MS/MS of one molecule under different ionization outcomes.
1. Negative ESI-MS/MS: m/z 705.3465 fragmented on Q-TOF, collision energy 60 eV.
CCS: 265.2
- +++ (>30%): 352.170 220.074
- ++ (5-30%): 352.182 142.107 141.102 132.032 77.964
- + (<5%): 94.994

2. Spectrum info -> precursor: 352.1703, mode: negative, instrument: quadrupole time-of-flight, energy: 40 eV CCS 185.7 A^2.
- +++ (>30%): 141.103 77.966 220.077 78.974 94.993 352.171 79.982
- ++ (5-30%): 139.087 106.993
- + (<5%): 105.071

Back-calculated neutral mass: 353.1769 from 705.3465 as [2M-H]-, 353.1776 from 352.1703 as [M-H]-.
FORMULA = C17H27N3O3S
FRAGMENTS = from the [M-H]- precursor, 141.103 C7H13N2O-; 94.993 H3N2O2S-; 79.982 H2NO2S-; 78.974 HNO2S-; 77.966 NO2S-
SMILES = Cc1ccccc1CC(C)N(C)C(=O)C1CCN(S(N)(=O)=O)CC1
NAME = N-methyl-N-[1-(2-methylphenyl)propan-2-yl]-1-sulfamoylpiperidine-4-carboxamide
